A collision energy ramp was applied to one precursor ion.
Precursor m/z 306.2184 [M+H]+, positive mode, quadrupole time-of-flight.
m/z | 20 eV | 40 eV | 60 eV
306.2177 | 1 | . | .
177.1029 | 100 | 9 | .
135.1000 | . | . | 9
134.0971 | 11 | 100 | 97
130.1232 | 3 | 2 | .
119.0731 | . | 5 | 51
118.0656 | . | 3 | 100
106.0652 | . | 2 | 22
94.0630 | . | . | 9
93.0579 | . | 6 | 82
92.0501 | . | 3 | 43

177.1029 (C10H13N2O+) dominates at low energy and 118.0656 (C8H8N+) at high energy.
FRAGMENTS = 177.1029 C10H13N2O+, 134.0971 C9H12N+, 119.0731 C8H9N+, 118.0656 C8H8N+, 106.0652 C7H8N+, 93.0579 C6H7N+, 92.0501 C6H6N+
FORMULA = C17H27N3O2
SMILES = CCCC1CN(C(=O)NC(c2ccccn2)C(C)C)CCO1
